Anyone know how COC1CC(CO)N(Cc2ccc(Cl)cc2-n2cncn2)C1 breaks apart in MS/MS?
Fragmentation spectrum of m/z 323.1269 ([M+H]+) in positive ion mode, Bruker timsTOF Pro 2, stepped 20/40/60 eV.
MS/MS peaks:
- big peaks (over 30%): 157.064, 192.033, 323.128
- mid-size peaks (5 to 30%): 102.046, 103.042, 130.053, 165.021
- small peaks (up to 5%): 101.039, 102.034, 129.045, 129.058
CCS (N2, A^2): 170.9
